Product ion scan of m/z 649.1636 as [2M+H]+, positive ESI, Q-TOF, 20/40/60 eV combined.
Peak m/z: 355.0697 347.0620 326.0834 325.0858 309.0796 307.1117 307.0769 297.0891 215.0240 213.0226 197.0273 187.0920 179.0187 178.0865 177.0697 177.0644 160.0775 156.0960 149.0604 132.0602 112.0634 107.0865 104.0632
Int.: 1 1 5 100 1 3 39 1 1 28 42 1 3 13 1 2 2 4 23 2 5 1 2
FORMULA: C14H16N2O5S
PRECURSOR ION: C28H33N4O10S2+
SMILES: C(C)c1oncc1NS(=O)(=O)c1cc(C)c(C)c(C(=O)O)c1
